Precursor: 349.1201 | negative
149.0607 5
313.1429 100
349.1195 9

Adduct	[M+Cl]-
Candidate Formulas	C14H23ClN4O2 (-0.8 ppm), C10H21F3N6S (+2.1 ppm), C13H27ClO6 (+3.4 ppm), C19H22O4 (-3.5 ppm), C11H24ClFN4O3 (-4.4 ppm); 17 CHNOPSFCl formulas within 5 ppm
Formula	C19H22O4
Fragments	313.1429 C19H21O4-, 149.0607 C9H9O2-
Rdbe	9
Class	Diarylheptanoids / Linear diarylheptanoids
Np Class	Shikimates and Phenylpropanoids; Diarylheptanoids; Linear diarylheptanoids
Name	Platyphyllonol
Smiles	O=C(CCc1ccc(O)cc1)CC(O)CCc1ccc(O)cc1
Instrument	Orbitrap ID-X
Collision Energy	NCE 15
